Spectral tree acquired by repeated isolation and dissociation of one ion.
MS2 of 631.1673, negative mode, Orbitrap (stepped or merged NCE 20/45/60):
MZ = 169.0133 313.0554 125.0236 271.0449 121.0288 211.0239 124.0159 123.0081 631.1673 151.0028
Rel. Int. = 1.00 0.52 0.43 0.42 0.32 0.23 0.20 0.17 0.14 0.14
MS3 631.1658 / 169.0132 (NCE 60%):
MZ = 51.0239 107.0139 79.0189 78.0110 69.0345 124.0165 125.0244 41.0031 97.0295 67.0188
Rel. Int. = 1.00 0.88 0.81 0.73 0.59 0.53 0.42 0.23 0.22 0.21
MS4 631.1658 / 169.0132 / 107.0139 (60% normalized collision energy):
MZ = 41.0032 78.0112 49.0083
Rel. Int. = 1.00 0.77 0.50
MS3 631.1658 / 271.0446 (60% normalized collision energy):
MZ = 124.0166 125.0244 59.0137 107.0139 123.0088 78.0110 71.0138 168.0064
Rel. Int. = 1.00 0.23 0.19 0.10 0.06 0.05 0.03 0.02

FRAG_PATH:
C30H31O15-, minus C23H26O10 gives C7H5O5-, minus CH2O3 gives C6H3O2-
C30H31O15-, minus C19H20O7 gives C11H11O8-
{"adduct": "[M-H]-", "formula": "C30H32O15", "smiles": "C(OC(=O)c1cc(O)c(O)c(O)c1)C1OC(OC23CC4C5(O)CC2(C)OC(O5)C43COC(=O)c2ccccc2)C(O)C(O)C1O", "name": "galloylpaeoniflorin"}
